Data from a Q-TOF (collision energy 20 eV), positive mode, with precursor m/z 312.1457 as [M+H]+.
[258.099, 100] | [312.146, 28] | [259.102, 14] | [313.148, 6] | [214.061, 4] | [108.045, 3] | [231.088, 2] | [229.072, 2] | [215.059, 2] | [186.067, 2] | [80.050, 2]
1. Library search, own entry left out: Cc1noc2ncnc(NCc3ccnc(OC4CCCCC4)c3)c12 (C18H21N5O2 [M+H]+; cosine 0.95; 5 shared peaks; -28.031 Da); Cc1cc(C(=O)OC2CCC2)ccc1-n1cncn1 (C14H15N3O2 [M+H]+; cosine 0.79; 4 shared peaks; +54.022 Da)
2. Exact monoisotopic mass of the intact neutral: 311.1382
3. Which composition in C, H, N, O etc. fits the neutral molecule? C16H17N5O2
4. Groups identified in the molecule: pyridine, pyrimidine
5. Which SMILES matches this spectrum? Cc1noc2ncnc(NCc3ccnc(OCC4CC4)c3)c12
